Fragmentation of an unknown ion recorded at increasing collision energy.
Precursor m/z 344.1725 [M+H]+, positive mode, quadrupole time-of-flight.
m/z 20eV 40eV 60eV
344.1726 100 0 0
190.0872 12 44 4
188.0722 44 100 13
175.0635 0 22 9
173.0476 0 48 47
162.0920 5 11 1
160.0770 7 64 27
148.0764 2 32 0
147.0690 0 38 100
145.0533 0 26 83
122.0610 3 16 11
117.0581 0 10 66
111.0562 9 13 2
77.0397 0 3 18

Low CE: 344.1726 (C17H22N5O3+) most intense. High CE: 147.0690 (C7H7N4+) most intense.
Question: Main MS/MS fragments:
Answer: 175.0635 C8H7N4O+, 173.0476 C8H5N4O+, 147.0690 C7H7N4+, 145.0533 C7H5N4+, 122.0610 C7H8NO+, 111.0562 C5H7N2O+, 77.0397 C6H5+
Question: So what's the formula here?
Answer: C17H21N5O3
Question: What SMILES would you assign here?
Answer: COc1ccc(-n2nnc(C(=O)N3CCOC4CNCC43)c2C)cc1
